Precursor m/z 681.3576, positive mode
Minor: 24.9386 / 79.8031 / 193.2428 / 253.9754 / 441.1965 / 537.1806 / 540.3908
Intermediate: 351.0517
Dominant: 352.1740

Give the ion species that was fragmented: [2M+Na]+
State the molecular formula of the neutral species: C17H23N5O2
Assign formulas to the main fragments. 352.1740 C17H23N5NaO2+
Rings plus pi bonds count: 9
Which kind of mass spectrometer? Bruker timsTOF Pro 2
CE: 40 eV
Collision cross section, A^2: 256.8
